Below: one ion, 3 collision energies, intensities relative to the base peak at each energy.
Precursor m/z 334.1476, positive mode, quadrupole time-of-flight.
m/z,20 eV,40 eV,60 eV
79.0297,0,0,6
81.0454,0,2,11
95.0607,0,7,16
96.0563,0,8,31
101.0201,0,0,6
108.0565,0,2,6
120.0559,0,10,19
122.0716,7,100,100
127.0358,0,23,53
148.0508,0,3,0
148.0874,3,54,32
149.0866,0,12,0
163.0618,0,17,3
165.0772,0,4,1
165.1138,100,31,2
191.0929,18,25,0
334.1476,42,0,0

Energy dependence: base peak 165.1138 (C8H13N4+) at low CE -> 122.0716 (C6H8N3+) at high CE.
- PRECURSOR_TYPE: [M+H]+
- Annotated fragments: 191.0929 C9H11N4O+; 165.1138 C8H13N4+; 163.0618 C7H7N4O+; 148.0874 C8H10N3+; 127.0358 C7H5F2+; 122.0716 C6H8N3+; 120.0559 C6H6N3+; 95.0607 C5H7N2+
- Give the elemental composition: C16H17F2N5O
- Give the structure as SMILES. O=C(NCc1ccc(F)c(F)c1)N1CCN(c2cccnn2)CC1
